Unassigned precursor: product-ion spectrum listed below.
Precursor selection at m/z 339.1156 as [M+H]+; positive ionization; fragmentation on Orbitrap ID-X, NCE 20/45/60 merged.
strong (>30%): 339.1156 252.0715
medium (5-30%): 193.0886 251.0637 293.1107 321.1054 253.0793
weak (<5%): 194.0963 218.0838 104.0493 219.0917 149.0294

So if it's [M+H]+, the molecule itself is 339.1156 - 1.0073 = 338.1083 Da.
At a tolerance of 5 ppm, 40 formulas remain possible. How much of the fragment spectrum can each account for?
C9H16F2N8O2S -0.5 ppm, 100%
C19H18N2O2S -1.7 ppm, 100%
C12H15FN8OS +2.9 ppm, 88%
Rather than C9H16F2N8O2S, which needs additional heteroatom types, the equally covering C19H18N2O2S is selected (-1.7 ppm, RDBE 12).
Given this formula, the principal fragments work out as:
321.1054 C19H17N2OS+, loss of water (H2O)
293.1107 C18H17N2S+, loss of formic acid (or H2O + CO) (CH2O2)
253.0793 C15H13N2S+, loss of C4H6O2
252.0715 C15H12N2S+, loss of C4H7O2
251.0637 C15H11N2S+, loss of C4H8O2
Possible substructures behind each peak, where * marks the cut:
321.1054 *C(=O)C(CC)Sc1nc(-c2ccccc2)c(-c2ccccc2)[nH]1
293.1107 *C(CC)Sc1nc(-c2ccccc2)c(-c2ccccc2)[nH]1
253.0793 *Sc1nc(-c2ccccc2)c(-c2ccccc2)[nH]1
252.0715 *Sc1nc(-c2ccccc2)c(-c2ccccc2)[nH]1
Verdict: CCC(Sc1nc(-c2ccccc2)c(-c2ccccc2)[nH]1)C(=O)O (formula C19H18N2O2S).
